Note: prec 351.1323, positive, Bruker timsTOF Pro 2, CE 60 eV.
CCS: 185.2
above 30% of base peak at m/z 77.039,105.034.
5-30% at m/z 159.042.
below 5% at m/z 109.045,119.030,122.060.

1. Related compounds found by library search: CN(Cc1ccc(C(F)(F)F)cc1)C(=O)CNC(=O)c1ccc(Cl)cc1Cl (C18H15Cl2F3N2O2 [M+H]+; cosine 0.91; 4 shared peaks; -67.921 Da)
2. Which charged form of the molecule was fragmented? [M+H]+
3. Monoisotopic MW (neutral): 350.1242
4. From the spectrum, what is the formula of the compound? C18H17F3N2O2
5. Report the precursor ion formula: C18H18F3N2O2+
6. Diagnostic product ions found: 105.034 = benzoyl; 77.039 = phenyl
7. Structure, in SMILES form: C(NC(=O)CCNC(=O)c1ccccc1)c1cccc(C(F)(F)F)c1
